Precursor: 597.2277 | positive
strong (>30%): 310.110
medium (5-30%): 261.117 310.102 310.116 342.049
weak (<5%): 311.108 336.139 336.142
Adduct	[2M+Na]+
Neutral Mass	287.1191
Formula	C13H21NO4S
Rdbe	4
Groups	alcohol; methoxy; sulfonamide; benzene ring
Smiles	CCC(CO)NS(=O)(=O)c1cc(OC)c(C)cc1C
Instrument	Bruker timsTOF Pro 2
Collision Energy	40 eV
Ccs	245.4
